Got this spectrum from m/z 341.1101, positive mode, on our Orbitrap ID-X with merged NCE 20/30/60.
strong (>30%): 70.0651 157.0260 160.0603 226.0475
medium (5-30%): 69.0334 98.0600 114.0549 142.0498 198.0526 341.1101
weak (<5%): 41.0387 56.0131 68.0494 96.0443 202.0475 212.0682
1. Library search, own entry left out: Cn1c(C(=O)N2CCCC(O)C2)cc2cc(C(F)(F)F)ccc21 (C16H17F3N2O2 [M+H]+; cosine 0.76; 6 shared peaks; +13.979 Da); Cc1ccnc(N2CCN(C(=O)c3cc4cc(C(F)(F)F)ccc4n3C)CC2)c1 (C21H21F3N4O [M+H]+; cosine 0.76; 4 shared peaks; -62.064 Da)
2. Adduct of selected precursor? [M+H]+
3. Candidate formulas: C13H20Cl2F2N4 (-1.4 ppm), C16H15F3N2O3 (-1.9 ppm), C11H13FN8O4 (-4.6 ppm), C11H18F6N2OS (-4.6 ppm); 46 CHNOPSFCl formulas within 5 ppm
4. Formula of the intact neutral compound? C16H15F3N2O3
5. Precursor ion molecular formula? C16H16F3N2O3+
6. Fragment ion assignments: 226.0475 C11H7F3NO+, 142.0498 C6H8NO3+, 70.0651 C4H8N+
7. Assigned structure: Cn1c(C(=O)N2CCC(C(=O)O)C2)cc2cc(C(F)(F)F)ccc21
